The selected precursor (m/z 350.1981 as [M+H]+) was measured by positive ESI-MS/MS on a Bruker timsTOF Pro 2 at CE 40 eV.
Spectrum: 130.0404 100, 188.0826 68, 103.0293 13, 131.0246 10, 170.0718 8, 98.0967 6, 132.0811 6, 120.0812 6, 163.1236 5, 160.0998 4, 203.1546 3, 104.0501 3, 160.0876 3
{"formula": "C20H23N5O", "fragments": "188.0826 C10H10N3O+, 170.0718 C10H8N3+, 132.0811 C9H10N+, 131.0246 C7H3N2O+, 130.0404 C7H4N3+, 120.0812 C8H10N+, 103.0293 C6H3N2+, 98.0967 C6H12N+", "smiles": "CC(CN1CCN(c2ccccc2)CC1)NC(=O)c1ccc(C#N)cn1", "name": "5-cyano-N-[1-(4-phenylpiperazin-1-yl)propan-2-yl]pyridine-2-carboxamide"}
